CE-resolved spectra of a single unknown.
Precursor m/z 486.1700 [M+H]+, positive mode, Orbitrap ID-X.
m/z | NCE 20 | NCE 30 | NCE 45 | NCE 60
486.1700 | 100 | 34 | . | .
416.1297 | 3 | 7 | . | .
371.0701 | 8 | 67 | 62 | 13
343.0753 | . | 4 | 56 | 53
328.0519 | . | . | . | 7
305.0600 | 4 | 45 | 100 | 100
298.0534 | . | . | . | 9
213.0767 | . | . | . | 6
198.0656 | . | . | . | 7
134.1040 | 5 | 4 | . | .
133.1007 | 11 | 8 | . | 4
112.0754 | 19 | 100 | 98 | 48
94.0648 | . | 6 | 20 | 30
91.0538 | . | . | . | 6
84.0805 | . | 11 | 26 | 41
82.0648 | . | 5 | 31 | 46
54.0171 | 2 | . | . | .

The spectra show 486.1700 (C24H26ClFN5O3+) as the strongest signal at low energy, with 305.0600 (C14H11ClFN4O+) taking its place at high energy.
- Product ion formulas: 371.0701 C18H13ClFN4O2+, 343.0753 C17H13ClFN4O+, 305.0600 C14H11ClFN4O+, 112.0754 C6H10NO+, 94.0648 C6H8N+, 84.0805 C5H10N+, 82.0648 C5H8N+
- Identify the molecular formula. C24H25ClFN5O3
- Any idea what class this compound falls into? Organoheterocyclic compounds > Diazanaphthalenes > Benzodiazines
- Translate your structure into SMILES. CN(C)CC=CC(=O)Nc1cc2c(Nc3ccc(F)c(Cl)c3)ncnc2cc1OC1CCOC1
- What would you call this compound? Afatinib
